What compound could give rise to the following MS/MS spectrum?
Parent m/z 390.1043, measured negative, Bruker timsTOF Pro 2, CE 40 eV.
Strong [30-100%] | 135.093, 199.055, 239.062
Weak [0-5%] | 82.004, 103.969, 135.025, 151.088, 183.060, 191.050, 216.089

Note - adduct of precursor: [M-H]-. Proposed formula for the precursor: C17H17FN5O3S-. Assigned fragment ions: 135.093 C8H11N2-. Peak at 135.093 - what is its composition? C8H11N2-. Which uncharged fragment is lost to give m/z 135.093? C9H6FN3O3S. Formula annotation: C17H18FN5O3S. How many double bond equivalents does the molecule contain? 11. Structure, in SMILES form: c1(NS(=O)(=O)c2cn3c(n2)CCCC3C)noc(Cc2ccc(F)cc2)n1.
